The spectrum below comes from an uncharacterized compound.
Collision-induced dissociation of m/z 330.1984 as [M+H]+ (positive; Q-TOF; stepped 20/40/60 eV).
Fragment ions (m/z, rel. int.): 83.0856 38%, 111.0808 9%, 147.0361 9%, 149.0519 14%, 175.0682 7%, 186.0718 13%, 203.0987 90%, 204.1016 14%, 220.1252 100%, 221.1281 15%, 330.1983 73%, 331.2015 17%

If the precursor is [M+H]+, then M = 330.1984 - 1.0073 = 329.1911 Da.
25 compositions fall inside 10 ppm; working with C19H24FN3O (+2.4 ppm; RDBE 9).
Fragment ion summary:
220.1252 C12H15FN3+, loss of C7H10O
203.0987 C12H12FN2+, loss of C7H13NO
186.0718 C12H9FN+, loss of C7H16N2O
175.0682 C10H8FN2+, loss of C9H17NO
149.0519 C8H6FN2+, loss of C11H19NO
147.0361 C8H4FN2+, loss of C11H21NO
111.0808 C7H11O+, loss of C12H14FN3
83.0856 C6H11+, loss of C13H14FN3O
Cleavage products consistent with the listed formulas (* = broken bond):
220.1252 *NC1CCN(c2ccc(F)cc2C#N)CC1
203.0987 *C1CCN(c2ccc(F)cc2C#N)CC1
111.0808 *C(=O)CC1CCCC1
83.0856 *CC1CCCC1
So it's N#Cc1cc(F)ccc1N1CCC(NC(=O)CC2CCCC2)CC1, which fits C19H24FN3O.
